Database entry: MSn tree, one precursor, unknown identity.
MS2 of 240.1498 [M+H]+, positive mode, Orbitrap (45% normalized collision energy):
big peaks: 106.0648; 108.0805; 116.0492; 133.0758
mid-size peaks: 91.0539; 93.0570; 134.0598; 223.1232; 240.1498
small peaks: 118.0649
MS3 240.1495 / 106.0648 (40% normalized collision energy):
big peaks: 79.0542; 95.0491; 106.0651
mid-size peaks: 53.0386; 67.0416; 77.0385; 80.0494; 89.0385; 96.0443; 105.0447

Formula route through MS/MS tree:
C15H18N3+, minus C8H10N2 gives C7H8N+
Question: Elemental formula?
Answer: C15H17N3
Question: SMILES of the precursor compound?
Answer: Cc1ccccc1N=C(N)Nc1ccccc1C
Question: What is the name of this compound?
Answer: 1,3-Di-o-tolylguanidine
